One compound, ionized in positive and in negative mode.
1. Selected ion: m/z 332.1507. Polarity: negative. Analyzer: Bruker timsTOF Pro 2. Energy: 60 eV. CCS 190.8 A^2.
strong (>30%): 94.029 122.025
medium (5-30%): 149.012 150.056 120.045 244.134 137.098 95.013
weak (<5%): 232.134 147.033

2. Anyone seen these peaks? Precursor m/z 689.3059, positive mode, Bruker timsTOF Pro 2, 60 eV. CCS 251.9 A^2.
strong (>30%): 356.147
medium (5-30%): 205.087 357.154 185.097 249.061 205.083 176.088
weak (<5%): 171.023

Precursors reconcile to 333.1580 from 332.1507 as [M-H]-, 333.1583 from 689.3059 as [2M+Na]+.
1. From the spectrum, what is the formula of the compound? C18H23NO5
2. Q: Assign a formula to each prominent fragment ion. from the [M-H]- precursor, 150.056 C8H8NO2-, 149.012 C7H3NO3-, 122.025 C6H4NO2-, 120.045 C7H6NO-, 94.029 C5H4NO-
3. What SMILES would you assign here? O=C(O)CC1(CC(=O)Nc2cccc3c2OCCO3)CCCCC1
